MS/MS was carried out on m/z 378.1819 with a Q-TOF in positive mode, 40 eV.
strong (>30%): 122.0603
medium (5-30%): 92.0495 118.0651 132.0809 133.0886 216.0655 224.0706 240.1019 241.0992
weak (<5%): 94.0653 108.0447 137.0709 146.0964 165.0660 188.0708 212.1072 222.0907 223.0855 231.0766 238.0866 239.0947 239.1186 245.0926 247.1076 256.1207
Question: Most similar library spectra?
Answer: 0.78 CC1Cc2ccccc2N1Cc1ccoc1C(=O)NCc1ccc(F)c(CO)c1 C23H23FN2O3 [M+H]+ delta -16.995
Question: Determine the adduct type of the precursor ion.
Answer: [M+H]+
Question: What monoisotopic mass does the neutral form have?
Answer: 377.1739
Question: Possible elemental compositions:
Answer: C22H23N3O3 (+1.8 ppm), C14H24F5N3O3 (+2.2 ppm), C21H28ClNO3 (-3.0 ppm), C12H24ClF4N7 (+7.5 ppm); 73 CHNOPSFCl formulas within 10 ppm
Question: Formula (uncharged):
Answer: C22H23N3O3
Question: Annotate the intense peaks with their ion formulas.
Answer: 216.0655 C12H10NO3+, 122.0603 C7H8NO+, 118.0651 C8H8N+
Question: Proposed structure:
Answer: COc1ccncc1CNC(=O)c1occc1CN1c2ccccc2CC1C
Question: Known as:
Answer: N-[(4-methoxypyridin-3-yl)methyl]-3-[(2-methyl-2,3-dihydro-1H-indol-1-yl)methyl]furan-2-carboxamide
